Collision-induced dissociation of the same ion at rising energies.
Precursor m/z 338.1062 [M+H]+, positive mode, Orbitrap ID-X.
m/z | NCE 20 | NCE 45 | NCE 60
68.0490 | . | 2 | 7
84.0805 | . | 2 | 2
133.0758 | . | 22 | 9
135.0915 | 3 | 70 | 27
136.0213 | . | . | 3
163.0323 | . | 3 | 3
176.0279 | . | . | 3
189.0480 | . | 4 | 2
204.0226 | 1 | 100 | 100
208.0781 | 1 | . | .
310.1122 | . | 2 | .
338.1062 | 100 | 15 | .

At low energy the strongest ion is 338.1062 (C17H16N5OS+), but at high energy 204.0226 (C9H6N3OS+) outgrows it.
fragments: 204.0226 C9H6N3OS+, 135.0915 C8H11N2+, 133.0758 C8H9N2+
formula: C17H15N5OS
smiles: Cc1cc(C(=O)Nc2nc(-c3cccnc3)cs2)nc(C2CC2)n1
